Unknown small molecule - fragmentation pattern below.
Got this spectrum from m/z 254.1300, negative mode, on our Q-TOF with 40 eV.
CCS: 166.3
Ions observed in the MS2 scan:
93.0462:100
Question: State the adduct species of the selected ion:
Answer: [M-H]-
Question: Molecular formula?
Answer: C15H17N3O
Question: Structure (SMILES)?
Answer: n1nccc(C(=O)Nc2ccc(C)c(CC)c2)c1C
